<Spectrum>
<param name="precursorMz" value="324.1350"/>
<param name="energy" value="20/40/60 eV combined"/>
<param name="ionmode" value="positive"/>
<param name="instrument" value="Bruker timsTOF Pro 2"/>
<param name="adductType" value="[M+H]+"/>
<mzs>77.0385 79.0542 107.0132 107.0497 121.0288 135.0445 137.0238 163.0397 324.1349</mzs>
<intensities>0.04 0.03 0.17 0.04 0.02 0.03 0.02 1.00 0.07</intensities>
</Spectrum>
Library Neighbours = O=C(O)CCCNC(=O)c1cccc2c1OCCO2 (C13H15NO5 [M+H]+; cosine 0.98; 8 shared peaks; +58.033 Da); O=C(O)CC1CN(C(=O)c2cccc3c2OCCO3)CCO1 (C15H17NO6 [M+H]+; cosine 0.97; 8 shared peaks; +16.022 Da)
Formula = C18H17N3O3
Fragments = 163.0397 C9H7O3+; 135.0445 C8H7O2+; 107.0497 C7H7O+; 107.0132 C6H3O2+; 79.0542 C6H7+; 77.0385 C6H5+
Diagnostic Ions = 77.0385 = phenyl
Rdbe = 12
Name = N-(2-cyanoethyl)-N-[(pyridin-2-yl)methyl]-2,3-dihydro-1,4-benzodioxine-5-carboxamide
Smiles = N#CCCN(Cc1ccccn1)C(=O)c1cccc2c1OCCO2
